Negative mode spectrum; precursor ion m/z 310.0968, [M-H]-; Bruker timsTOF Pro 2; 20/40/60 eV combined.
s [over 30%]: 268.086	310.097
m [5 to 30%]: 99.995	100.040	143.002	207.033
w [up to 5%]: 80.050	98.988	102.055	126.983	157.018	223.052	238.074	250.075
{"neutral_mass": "311.1037", "candidate_formulas": "C14H18ClN3O3 (+1.3 ppm), C12H20ClF2N3S (+2.0 ppm), C20H13N3O (-5.7 ppm), C11H22ClN3O3S (-9.5 ppm), C11H17F3N3O2P (+9.7 ppm); 41 CHNOPSFCl formulas within 10 ppm", "formula": "C14H18ClN3O3", "fragments": "268.086 C12H15ClN3O2-; 207.033 C10H8ClN2O-; 99.995 C4H3ClN-", "rdbe": "7", "smiles": "CC(=O)N1CCOC2CCN(C(=O)c3cc(Cl)c[nH]3)CC21", "name": "1-[6-(4-chloro-1H-pyrrole-2-carbonyl)-octahydro-2H-pyrido[4,3-b][1,4]oxazin-4-yl]ethan-1-one"}
